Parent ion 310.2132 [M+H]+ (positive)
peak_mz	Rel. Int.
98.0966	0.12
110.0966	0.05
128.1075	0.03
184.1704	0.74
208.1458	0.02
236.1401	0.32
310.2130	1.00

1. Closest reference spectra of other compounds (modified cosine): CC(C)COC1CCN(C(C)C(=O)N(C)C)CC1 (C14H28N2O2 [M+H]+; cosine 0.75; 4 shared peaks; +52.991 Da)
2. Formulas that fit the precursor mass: C16H27N3O3 (+2.2 ppm), C9H24FN9O2 (+7.2 ppm), C13H31N3O3S (-8.7 ppm), C11H25F2N7O (-9.5 ppm); 14 CHNOPSFCl formulas within 10 ppm
3. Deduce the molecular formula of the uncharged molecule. C16H27N3O3
4. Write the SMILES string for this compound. c1(NC(=O)C(C)N2CCC(OCC(C)C)CC2)cc(C)on1
5. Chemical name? N-(5-methyl-1,2-oxazol-3-yl)-2-[4-(2-methylpropoxy)piperidin-1-yl]propanamide
6. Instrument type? Bruker timsTOF Pro 2
7. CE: 20 eV
8. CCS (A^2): 177.7
